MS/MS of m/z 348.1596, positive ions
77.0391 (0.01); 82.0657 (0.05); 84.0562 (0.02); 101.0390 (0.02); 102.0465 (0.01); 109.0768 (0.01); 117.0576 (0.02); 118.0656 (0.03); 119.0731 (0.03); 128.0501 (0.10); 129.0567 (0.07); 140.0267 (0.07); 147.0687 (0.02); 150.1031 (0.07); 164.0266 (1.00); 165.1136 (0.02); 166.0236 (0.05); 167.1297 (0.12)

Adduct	[M+H]+
Neutral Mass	347.1513
Candidate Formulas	C14H23ClFN5O2 (-0.3 ppm), C17H22ClN5O (+3.0 ppm), C12H24F3N3O3S (+9.4 ppm); 59 CHNOPSFCl formulas within 10 ppm
Formula	C17H22ClN5O
Precursor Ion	C17H23ClN5O+
Name	4-chloro-N-ethyl-2-[4-(4-methyl-4H-1,2,4-triazol-3-yl)piperidine-1-carbonyl]aniline
Smiles	C1(c2nncn2C)CCN(C(=O)c2cc(Cl)ccc2NCC)CC1
Instrument	Bruker timsTOF Pro 2
Collision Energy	60 eV
Ccs	177.1
